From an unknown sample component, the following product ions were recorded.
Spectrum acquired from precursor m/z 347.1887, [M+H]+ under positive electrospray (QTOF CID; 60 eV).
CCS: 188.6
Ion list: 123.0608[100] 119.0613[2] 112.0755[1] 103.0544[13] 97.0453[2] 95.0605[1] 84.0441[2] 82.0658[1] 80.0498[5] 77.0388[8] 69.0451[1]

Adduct [M+H]+ -> M = 347.1887 - 1.0073 = 346.1814 Da
Mass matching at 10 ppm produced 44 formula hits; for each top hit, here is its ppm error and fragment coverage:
C15H24F2N4O3 -0.6 ppm, 100%
C11H23FN10S +0.7 ppm, 100%
C18H23FN4O2 +2.7 ppm, 100%
C13H24ClFN8 +5.1 ppm, 100%
C13H21F3N8 -7.8 ppm, 100%
The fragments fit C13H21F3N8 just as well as C18H23FN4O2, but the true formula is C18H23FN4O2 (+2.7 ppm, RDBE 9).
Fragments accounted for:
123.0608 C8H8F+, loss of C10H16N4O2
103.0544 C8H7+, loss of C10H17FN4O2
80.0498 C5H6N+, loss of C13H18FN3O2
77.0388 C6H5+, loss of C12H19FN4O2; phenyl
Compound: COC1CC(c2ncc[nH]2)N(CC(=O)NCc2ccc(C)c(F)c2)C1; Formula: C18H23FN4O2
